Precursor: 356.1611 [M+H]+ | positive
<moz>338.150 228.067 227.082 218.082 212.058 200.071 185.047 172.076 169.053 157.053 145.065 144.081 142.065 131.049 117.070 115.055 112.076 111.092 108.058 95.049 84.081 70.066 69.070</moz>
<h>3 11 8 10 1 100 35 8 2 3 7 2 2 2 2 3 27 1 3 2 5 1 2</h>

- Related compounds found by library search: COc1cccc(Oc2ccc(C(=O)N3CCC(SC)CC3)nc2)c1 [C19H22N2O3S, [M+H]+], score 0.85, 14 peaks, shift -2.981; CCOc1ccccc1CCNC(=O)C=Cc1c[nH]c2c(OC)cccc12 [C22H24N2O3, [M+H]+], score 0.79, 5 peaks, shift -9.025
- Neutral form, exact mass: 355.1532
- what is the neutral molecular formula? C19H21N3O4
- The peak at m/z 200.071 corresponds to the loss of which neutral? C7H12N2O2
- Give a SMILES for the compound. COc1cccc(Oc2ccc(C(=O)NC3CCC(=O)NC3C)nc2)c1
- MS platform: Bruker timsTOF Pro 2
- Collision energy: 40 eV
- Collision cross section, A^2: 192.9
